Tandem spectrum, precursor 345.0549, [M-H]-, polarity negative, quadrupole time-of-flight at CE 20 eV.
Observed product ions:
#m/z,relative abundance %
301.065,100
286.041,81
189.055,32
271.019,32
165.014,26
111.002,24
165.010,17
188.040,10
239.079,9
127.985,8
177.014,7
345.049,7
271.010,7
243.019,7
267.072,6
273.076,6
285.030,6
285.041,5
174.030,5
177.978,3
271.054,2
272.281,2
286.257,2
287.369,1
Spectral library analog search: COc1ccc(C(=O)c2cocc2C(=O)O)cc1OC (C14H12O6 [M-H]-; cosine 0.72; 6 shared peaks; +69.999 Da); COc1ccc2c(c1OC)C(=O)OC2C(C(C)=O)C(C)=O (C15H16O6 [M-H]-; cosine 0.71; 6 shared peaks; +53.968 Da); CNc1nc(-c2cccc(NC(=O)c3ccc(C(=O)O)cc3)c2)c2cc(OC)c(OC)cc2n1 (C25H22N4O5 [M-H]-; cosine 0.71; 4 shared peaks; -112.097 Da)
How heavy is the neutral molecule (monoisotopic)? 346.0623
Candidate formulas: C16H14N2O5S (-0.5 ppm), C15H20FO2PS2 (-1.3 ppm), C8H10F4N6O5 (-7.8 ppm), C12H24ClO3PS2 (+8.3 ppm); 125 CHNOPSFCl formulas within 10 ppm
Formula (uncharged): C16H14N2O5S
Main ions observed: 301.065 C15H13N2O3S-, 286.041 C14H10N2O3S-, 271.019 C13H7N2O3S-
Structural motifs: carboxylic acid, amide, methoxy, benzene ring, thiazole
Enter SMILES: COc1cccc2c1OCC(C(=O)NCc1nc(C(=O)O)cs1)=C2
